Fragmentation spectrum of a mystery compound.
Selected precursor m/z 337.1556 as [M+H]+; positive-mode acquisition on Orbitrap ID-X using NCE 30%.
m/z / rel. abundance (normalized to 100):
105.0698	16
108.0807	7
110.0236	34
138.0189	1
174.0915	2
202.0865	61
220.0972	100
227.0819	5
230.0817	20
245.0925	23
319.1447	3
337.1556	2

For [M+H]+ the neutral molecule weighs 337.1556 - 1.0073 = 336.1483.
Within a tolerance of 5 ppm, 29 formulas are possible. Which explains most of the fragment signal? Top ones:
C11H22FN6O3P +2.4 ppm, 99%
C20H20N2O3 +2.8 ppm, 100%
C10H18F2N8O3 +4.0 ppm, 100%
Tied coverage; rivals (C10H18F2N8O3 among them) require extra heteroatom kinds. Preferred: C20H20N2O3, +2.8 ppm, RDBE 12.
Proposed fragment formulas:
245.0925 C13H13N2O3+, loss of C7H8
230.0817 C13H12NO3+, loss of C7H9N
202.0865 C12H12NO2+, loss of C8H9NO
110.0236 C5H4NO2+, loss of C15H17NO
105.0698 C8H9+, loss of C12H12N2O3
Fragment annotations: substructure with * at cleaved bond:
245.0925 *NC(=O)CN1C(=O)C2C3C=CC(C4CC34)C2C1=O
230.0817 *C(=O)CN1C(=O)C2C3C=CC(C4CC34)C2C1=O
202.0865 *CN1C(=O)C2C3C=CC(C4CC34)C2C1=O
Our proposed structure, Cc1cccc(NC(=O)CN2C(=O)C3C4C=CC(C5CC45)C3C2=O)c1, matches the formula C20H20N2O3.
